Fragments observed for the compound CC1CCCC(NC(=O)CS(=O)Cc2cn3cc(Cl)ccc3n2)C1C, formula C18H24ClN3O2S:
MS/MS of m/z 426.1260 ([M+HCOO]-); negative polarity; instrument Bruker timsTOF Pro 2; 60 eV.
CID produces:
moz=102.034 i=0.12 / moz=117.046 i=0.39 / moz=168.138 i=1.00 /
moz=179.001 i=0.72 / moz=179.008 i=0.09 / moz=181.005 i=0.13 /
moz=208.997 i=0.26 / moz=210.975 i=0.81
Collision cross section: 193.3
